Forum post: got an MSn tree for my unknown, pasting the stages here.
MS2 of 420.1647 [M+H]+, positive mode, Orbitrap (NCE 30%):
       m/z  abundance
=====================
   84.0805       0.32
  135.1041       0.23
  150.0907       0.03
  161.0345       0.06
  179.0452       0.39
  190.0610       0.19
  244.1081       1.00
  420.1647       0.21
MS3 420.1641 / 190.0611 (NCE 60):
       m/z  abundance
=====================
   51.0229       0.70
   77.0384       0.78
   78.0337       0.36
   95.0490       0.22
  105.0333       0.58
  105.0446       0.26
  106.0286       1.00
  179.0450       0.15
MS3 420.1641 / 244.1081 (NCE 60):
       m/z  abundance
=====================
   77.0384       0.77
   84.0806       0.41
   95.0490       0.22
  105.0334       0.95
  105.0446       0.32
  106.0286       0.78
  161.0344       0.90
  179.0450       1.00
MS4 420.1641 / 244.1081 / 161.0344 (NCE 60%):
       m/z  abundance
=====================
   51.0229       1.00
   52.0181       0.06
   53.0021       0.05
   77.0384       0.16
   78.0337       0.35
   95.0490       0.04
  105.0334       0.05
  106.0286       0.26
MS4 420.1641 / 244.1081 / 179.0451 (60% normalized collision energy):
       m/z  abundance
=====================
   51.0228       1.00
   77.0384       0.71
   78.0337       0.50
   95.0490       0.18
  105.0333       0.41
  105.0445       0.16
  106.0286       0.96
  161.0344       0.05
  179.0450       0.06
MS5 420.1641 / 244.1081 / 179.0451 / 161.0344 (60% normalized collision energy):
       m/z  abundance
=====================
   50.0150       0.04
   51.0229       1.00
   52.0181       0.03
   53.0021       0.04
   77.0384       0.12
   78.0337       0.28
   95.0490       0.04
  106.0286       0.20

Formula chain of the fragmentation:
C20H21F3N5O2+, minus C11H13F3N2 gives C9H8N3O2+
C20H21F3N5O2+, minus C7H7F3N2 gives C13H14N3O2+, minus C5H9N gives C8H5N2O2+
{"formula": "C20H20F3N5O2", "smiles": "CN(c1ncccc1C(F)(F)F)C1CCCN(C(=O)c2cc(-c3ccco3)[nH]n2)C1"}
